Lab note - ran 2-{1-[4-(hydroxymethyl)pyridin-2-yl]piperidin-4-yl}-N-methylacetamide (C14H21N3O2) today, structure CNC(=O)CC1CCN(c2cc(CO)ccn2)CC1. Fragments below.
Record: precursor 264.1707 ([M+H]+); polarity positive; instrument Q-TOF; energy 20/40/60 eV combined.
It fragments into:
mz = [264.1713, 233.1292, 189.1028, 137.0714, 108.0447]
intensity = [100, 31, 57, 15, 12]
ion = ["C14H22N3O2+", "C13H17N2O2+", "C11H13N2O+", "C7H9N2O+", "C6H6NO+"]
Ion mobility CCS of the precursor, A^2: 163.1
